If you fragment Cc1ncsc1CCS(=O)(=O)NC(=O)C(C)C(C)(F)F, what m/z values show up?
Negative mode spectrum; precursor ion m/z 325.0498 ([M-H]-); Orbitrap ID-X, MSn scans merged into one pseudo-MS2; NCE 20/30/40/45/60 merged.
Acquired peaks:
325.0498: 1.00 / 136.0574: 0.81 / 41.9982: 0.66 / 116.0512: 0.37 / 96.0452: 0.16 / 183.0121: 0.07 / 79.9573: 0.03 / 119.0503: 0.03
